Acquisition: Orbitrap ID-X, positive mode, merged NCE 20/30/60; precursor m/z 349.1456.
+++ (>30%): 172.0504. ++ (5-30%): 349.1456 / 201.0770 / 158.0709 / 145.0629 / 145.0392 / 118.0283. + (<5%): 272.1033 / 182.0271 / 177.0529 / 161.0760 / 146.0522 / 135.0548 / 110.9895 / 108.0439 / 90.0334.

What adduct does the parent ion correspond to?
[M+H]+
Assigned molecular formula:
C20H17FN4O
Elucidated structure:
O=C(c1ccc(-n2cncn2)cc1)N1CC=C(c2ccc(F)cc2)CC1
